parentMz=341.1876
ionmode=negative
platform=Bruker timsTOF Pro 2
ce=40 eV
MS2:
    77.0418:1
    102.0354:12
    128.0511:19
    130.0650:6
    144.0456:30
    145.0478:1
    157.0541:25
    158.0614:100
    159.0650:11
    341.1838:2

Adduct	[M-H]-
Formula	C20H26N2O3
Groups	amide, benzene ring, pyridine
Smiles	CC(C)(C)C1OCCC1CNC(=O)Cn1ccc(=O)c2ccccc21
